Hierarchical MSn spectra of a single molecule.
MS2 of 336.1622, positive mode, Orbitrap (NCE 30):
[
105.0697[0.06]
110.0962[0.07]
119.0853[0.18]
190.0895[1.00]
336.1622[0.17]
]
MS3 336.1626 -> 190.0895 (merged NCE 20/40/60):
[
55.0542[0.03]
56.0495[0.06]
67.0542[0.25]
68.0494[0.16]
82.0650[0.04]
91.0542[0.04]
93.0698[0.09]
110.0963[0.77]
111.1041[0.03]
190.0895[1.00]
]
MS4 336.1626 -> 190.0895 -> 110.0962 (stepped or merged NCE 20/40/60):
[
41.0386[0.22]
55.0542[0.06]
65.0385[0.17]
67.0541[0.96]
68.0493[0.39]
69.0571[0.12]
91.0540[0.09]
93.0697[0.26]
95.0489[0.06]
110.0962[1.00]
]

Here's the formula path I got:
C18H26NO3S+ -(C10H10O)-> C8H16NO2S+ -(CH4O2S)-> C7H12N+
What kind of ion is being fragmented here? [M+H]+
Neutral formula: C18H25NO3S
Top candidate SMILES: C(Cc1ccccc1C)C(=O)N1C2CCC1CC(S(C)(=O)=O)C2
